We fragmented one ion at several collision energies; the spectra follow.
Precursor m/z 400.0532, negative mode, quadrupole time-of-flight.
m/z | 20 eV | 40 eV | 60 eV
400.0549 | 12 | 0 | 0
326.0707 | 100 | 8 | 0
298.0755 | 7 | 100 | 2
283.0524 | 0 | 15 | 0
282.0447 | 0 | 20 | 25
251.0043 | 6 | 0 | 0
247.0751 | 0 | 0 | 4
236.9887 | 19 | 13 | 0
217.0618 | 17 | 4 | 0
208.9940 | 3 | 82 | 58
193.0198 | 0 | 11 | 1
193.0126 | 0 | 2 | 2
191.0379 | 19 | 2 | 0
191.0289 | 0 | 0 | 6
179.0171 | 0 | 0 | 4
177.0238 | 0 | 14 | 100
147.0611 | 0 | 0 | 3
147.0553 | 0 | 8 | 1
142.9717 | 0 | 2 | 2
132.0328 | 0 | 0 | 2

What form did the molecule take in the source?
[M-H]-
Main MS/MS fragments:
236.9887 C10H6ClN2OS-; 208.9940 C9H6ClN2S-; 177.0238 C9H6ClN2-
Give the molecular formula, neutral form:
C19H16ClN3O3S
What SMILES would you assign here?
COc1cccc(NC(=O)CSc2nccn(-c3cccc(Cl)c3)c2=O)c1
